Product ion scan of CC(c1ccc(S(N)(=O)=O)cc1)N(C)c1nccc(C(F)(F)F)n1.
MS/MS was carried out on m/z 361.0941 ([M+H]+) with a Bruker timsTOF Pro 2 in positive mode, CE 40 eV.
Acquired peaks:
mz_array: [103.055,104.062,120.081,121.065,131.042,158.053,178.060,184.044]
intensity_array: [0.06,0.04,0.23,0.11,0.04,0.50,1.00,0.13]
annotation: ["C8H7+",null,null,null,"C5H5F2N2+",null,"C6H7F3N3+","C8H10NO2S+"]
CCS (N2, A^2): 181.0
